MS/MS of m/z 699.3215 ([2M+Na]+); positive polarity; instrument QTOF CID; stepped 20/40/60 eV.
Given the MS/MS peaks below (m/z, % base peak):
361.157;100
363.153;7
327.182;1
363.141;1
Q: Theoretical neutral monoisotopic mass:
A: 338.1664
Q: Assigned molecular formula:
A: C17H26N2O3S
